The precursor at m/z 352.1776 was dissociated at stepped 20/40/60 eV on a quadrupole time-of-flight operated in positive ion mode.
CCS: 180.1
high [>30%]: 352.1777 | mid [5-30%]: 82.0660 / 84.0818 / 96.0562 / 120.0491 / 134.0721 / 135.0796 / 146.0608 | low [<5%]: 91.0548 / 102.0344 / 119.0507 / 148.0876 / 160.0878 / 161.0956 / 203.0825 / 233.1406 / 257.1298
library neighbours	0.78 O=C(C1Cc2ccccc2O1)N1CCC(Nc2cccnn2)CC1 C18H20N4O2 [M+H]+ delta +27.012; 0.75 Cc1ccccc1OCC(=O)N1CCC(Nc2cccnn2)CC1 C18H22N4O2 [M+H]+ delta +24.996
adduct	[M+H]+
formula	C19H21N5O2
smiles	CC(Oc1ccccc1C#N)C(=O)N1CCC(Nc2cccnn2)CC1
